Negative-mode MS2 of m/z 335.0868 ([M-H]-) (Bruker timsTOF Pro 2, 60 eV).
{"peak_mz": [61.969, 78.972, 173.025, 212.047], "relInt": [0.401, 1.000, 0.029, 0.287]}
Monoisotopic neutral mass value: 336.0944. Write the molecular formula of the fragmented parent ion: C16H16FN2O3S-. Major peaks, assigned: 78.972 HNO2S-; 61.969 NOS-. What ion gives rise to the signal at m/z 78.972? HNO2S-. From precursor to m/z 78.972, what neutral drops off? C16H15FNO. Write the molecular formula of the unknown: C16H17FN2O3S. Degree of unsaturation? 9. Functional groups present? amide, sulfonamide, benzene ring, piperidine, aryl fluoride. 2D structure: NS(=O)(=O)C1CCCN(C(=O)c2ccc(F)c3ccccc23)C1.
